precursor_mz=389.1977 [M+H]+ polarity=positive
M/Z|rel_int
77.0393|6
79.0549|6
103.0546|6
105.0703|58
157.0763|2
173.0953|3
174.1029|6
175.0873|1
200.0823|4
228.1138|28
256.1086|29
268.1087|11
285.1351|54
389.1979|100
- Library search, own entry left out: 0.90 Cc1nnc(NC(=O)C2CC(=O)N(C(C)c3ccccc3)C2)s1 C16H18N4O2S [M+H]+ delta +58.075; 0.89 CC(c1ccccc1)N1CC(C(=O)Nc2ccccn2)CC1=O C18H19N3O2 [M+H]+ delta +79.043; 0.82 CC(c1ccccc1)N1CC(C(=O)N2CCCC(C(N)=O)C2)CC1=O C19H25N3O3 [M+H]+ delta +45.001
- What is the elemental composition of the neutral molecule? C23H24N4O2
- Identify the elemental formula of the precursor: C23H25N4O2+
- For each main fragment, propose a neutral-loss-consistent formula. 285.1351 C15H17N4O2+; 268.1087 C15H14N3O2+; 256.1086 C14H14N3O2+; 228.1138 C13H14N3O+; 174.1029 C10H12N3+; 105.0703 C8H9+; 103.0546 C8H7+; 79.0549 C6H7+
- Degrees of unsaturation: 14
- Compound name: N-[3-(1-methyl-1H-imidazol-2-yl)phenyl]-5-oxo-1-(1-phenylethyl)pyrrolidine-3-carboxamide
- Identify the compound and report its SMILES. CC(c1ccccc1)N1CC(C(=O)Nc2cccc(-c3nccn3C)c2)CC1=O
- Which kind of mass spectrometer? Bruker timsTOF Pro 2
- Collision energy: 20/40/60 eV combined
- CCS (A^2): 189.0
